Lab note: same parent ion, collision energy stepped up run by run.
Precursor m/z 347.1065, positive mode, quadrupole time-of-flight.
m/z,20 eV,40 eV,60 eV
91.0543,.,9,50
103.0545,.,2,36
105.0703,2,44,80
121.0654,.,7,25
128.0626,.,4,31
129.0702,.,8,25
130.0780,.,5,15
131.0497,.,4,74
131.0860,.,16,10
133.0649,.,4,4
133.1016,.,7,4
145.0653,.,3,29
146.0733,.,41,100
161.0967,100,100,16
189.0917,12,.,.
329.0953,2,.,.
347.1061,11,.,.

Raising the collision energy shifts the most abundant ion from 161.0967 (C11H13O+) to 146.0733 (C10H10O+).
How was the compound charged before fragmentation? [M+H]+. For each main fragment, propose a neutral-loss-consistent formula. 189.0917 C12H13O2+; 161.0967 C11H13O+; 146.0733 C10H10O+; 145.0653 C10H9O+; 131.0860 C10H11+; 131.0497 C9H7O+; 130.0780 C10H10+; 129.0702 C10H9+. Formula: C17H18N2O4S. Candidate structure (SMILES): COc1cc(C2(C(=O)NCc3nc(C(=O)O)cs3)CC2)ccc1C. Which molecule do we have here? 2-({[1-(3-methoxy-4-methylphenyl)cyclopropyl]formamido}methyl)-1,3-thiazole-4-carboxylic acid.
